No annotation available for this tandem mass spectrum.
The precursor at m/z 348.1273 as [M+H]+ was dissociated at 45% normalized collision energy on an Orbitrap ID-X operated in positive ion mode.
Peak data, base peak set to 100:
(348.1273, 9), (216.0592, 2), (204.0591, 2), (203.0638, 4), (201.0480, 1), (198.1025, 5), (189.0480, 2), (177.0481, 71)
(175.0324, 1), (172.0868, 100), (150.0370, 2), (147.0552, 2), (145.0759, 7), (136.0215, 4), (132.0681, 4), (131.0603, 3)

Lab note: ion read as [M+H]+, so M = 348.1273 - 1.0073 = 347.1200 Da.
Only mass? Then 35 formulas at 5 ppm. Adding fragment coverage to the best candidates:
C19H17N5S -1.3 ppm, 99%
C13H16F3N5O3 -1.4 ppm, 95%
C16H18FN5OS -4.6 ppm, 100%
Tied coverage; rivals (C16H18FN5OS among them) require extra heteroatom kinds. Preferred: C19H17N5S, -1.3 ppm, RDBE 14.
Main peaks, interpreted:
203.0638 C11H11N2S+, loss of C8H7N3
198.1025 C12H12N3+, loss of C7H6N2S
177.0481 C9H9N2S+, loss of C10H9N3
172.0868 C10H10N3+, loss of C9H8N2S
136.0215 C7H6NS+, loss of C12H12N4
131.0603 C8H7N2+, loss of C11H11N3S
Substructure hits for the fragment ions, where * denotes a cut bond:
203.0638 *CCN(CC*)c1nsc2ccccc12
198.1025 *CCN(CC*)c1cnc2ccccc2n1
136.0215 *c1nsc2ccccc12
131.0603 *c1cnc2ccccc2n1
The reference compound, c1ccc2nc(N3CCN(c4nsc5ccccc45)CC3)cnc2c1, has the formula C19H17N5S.
